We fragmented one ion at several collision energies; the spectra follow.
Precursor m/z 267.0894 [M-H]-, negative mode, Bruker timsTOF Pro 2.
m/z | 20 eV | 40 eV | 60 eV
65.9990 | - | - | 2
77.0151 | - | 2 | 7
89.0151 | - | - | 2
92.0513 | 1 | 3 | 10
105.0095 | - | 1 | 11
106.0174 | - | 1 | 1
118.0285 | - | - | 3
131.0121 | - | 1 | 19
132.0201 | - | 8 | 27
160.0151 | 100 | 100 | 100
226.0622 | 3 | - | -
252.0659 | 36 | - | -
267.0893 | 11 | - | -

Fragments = 252.0659 C13H8N4O2-, 160.0151 C7H2N3O2-, 132.0201 C6H2N3O-, 92.0513 C6H6N-
Formula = C14H12N4O2
Name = N-{3-methyl-[1,2]oxazolo[5,4-b]pyridin-5-yl}-2-(pyridin-3-yl)acetamide
Smiles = c1nc2onc(C)c2cc1NC(=O)Cc1cccnc1
